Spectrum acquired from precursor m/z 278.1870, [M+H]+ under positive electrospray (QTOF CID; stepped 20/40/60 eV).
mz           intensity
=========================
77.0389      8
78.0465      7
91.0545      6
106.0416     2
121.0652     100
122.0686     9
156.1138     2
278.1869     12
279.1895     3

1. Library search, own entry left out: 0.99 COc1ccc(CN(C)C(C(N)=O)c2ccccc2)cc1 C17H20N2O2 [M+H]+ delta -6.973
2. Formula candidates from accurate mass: C12H24FN3O3 (-1.6 ppm), C15H23N3O2 (+2.5 ppm), C13H28NO3P (-3.5 ppm), C14H28ClNO2 (-4.1 ppm), C10H24ClN7 (+5.6 ppm); 8 CHNOPSFCl formulas within 10 ppm
3. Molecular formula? C15H23N3O2
4. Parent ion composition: C15H24N3O2+
5. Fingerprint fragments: 121.0652 = methoxybenzyl; 91.0545 = benzyl/tropylium; 77.0389 = phenyl
6. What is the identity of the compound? 2-{4-[(4-methoxyphenyl)methyl]-1,4-diazepan-1-yl}acetamide
7. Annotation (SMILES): COc1ccc(CN2CCCN(CC(N)=O)CC2)cc1
